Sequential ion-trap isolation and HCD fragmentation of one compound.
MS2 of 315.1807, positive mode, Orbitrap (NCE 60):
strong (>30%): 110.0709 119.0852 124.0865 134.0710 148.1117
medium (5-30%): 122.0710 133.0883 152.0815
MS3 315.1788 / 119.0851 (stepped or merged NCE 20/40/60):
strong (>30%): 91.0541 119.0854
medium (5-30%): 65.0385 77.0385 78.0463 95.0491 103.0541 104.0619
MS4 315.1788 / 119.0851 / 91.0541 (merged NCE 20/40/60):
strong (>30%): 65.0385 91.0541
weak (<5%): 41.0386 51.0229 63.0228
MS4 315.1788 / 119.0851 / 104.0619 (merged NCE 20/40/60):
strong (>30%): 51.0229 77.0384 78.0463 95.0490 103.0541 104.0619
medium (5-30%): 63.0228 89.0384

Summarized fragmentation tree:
C17H23N4O2+, minus C8H12N4O2 gives C9H11+, minus C2H4 gives C7H7+
C17H23N4O2+, minus C8H12N4O2 gives C9H11+, minus CH3 gives C8H8+
adduct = [M+H]+
formula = C17H22N4O2
name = rac-2-(3,4-dimethylphenyl)-N-[(3R,4R)-4-(5-methyl-1H-1,2,4-triazol-3-yl)oxolan-3-yl]acetamide
smiles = Cc1nc(C2COCC2NC(=O)Cc2ccc(C)c(C)c2)n[nH]1
